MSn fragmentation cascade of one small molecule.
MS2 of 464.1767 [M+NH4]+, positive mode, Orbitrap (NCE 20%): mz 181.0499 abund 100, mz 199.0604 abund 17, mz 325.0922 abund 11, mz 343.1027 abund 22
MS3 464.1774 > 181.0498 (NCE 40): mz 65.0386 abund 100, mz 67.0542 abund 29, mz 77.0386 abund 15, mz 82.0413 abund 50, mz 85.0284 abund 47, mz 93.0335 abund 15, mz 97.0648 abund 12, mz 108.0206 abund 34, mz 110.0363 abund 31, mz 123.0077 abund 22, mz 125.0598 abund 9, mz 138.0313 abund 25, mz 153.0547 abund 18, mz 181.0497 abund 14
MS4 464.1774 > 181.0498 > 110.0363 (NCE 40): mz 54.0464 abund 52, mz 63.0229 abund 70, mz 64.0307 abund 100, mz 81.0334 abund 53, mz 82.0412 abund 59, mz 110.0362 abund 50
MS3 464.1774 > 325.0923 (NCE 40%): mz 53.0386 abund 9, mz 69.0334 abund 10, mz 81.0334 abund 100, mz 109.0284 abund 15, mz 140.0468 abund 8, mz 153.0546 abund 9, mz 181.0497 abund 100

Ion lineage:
C19H30NO12+ -(C10H21NO8)-> C9H9O4+ -(C3H3O2)-> C6H6O2+
C19H30NO12+ -(C4H13NO4)-> C15H17O8+
Based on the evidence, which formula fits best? C19H26O12. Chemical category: Phenylpropanoids and polyketides > Tannins > Hydrolyzable tannins. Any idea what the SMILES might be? COc1cc(C(=O)OCC2OC(OC(C)(C)C(=O)O)C(O)C(O)C2O)cc(OC)c1O.
